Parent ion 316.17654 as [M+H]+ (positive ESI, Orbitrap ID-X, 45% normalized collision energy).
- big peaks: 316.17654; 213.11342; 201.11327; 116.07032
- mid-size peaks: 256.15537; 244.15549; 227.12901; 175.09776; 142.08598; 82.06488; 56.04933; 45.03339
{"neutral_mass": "315.1695", "precursor_ion": "C16H22N5O2+", "fragments": "213.11342 C12H13N4+; 201.11327 C11H13N4+; 142.08598 C7H12NO2+; 116.07032 C5H10NO2+; 45.03339 C2H5O+", "formula": "C16H21N5O2", "rdbe": "9", "groups": "amide, methoxy, piperazine, pyrimidine", "smiles": "COCC(=O)N1CCN(c2cc(-n3cccc3)nc(C)n2)CC1"}
